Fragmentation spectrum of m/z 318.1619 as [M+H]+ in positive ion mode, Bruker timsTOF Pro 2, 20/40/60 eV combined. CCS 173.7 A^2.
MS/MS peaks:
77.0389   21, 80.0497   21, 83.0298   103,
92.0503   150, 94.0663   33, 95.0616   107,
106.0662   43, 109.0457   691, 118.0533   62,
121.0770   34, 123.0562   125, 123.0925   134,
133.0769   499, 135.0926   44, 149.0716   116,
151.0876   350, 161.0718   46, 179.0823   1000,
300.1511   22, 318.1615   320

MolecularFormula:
C17H20FN3O2
Determine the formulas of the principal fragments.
179.0823 C9H11N2O2+, 109.0457 C7H6F+
Which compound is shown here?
N-[(3-fluorophenyl)methyl]-N,1-dimethyl-3-(oxolan-3-yl)-1H-pyrazole-4-carboxamide
Any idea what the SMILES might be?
CN(Cc1cccc(F)c1)C(=O)c1cn(C)nc1C1CCOC1
